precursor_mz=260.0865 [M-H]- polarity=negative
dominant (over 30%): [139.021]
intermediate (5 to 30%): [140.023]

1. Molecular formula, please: C13H15N3OS
2. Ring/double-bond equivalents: 8
3. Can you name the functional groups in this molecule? methoxy, thioether, benzene ring
4. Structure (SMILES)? COc1ccc(CSc2nnc(C3CC3)[nH]2)cc1
5. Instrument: Bruker timsTOF Pro 2
6. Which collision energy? 40 eV
7. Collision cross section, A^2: 166.5
